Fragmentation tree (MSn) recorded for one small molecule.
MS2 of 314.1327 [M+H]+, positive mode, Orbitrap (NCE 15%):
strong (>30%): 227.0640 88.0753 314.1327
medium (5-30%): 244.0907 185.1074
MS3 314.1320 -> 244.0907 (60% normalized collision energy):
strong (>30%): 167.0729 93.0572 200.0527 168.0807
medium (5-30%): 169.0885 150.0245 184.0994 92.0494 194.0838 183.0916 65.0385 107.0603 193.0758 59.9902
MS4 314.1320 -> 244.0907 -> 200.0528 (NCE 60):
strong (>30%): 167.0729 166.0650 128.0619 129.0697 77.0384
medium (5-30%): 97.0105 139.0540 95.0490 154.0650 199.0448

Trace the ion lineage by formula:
C17H20N3OS+ -(C4H6O)-> C13H14N3S+ -(CH4N2)-> C12H10NS+
Neutral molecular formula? C17H19N3OS. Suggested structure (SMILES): c1(NC(=S)NC(=O)C(C)C)ccc(Nc2ccccc2)cc1.
